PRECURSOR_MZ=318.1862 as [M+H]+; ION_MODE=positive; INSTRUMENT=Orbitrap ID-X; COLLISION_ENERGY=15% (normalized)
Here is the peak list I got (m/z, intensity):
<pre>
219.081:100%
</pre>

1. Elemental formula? C22H23NO
2. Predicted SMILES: c1cccc2c1C(=O)C(=Cc1ccccc1)C2NC1CCCCC1
3. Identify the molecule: (E/Z)-BCI
